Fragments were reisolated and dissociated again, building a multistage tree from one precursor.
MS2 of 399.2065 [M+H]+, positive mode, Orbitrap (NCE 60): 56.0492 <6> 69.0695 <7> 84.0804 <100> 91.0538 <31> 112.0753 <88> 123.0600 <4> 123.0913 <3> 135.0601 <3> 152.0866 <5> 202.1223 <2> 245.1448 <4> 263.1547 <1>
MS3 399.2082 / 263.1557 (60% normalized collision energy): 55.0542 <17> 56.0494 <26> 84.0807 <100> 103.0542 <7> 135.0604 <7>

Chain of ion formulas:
C23H28FN2O3+, minus C8H8O2 gives C15H20FN2O+
{"formula": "C23H27FN2O3", "smiles": "CC(O)(CNC(=O)C1CCCN(C(=O)Cc2ccccc2)C1)c1ccc(F)cc1"}
